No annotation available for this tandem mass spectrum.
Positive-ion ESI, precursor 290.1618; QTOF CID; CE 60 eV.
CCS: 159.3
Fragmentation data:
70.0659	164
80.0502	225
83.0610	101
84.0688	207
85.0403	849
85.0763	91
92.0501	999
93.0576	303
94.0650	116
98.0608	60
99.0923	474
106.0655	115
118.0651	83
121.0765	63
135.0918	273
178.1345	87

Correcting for [M+H]+, the parent compound comes out at 290.1618 - 1.0073 = 289.1545 Da.
Considering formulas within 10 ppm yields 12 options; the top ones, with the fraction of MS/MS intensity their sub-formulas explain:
C11H20FN5O3 -1.7 ppm, 98%
C14H19N5O2 +2.2 ppm, 100%
C12H24N3O3P -3.5 ppm, 98%
C9H20ClN9 +5.2 ppm, 74%
C11H23N5O2S -9.4 ppm, 98%
Rather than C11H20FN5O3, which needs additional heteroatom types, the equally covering C14H19N5O2 is selected (+2.2 ppm, RDBE 8).
Peak-by-peak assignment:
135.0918 C8H11N2+, loss of C6H9N3O2
99.0923 C5H11N2+, loss of C9H9N3O2
93.0576 C6H7N+, loss of C8H13N4O2
92.0501 C6H6N+, loss of C8H14N4O2
85.0403 C3H5N2O+, loss of C11H15N3O
Suggested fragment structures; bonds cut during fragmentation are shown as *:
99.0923 *CN1CCN(*)CC1
93.0576 *Cc1ccccn1
92.0501 *Cc1ccccn1
85.0403 *C1CNC(=O)N1
These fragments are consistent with 4-{4-[(pyridin-2-yl)methyl]piperazine-1-carbonyl}imidazolidin-2-one, C14H19N5O2 (O=C1NCC(C(=O)N2CCN(Cc3ccccn3)CC2)N1).
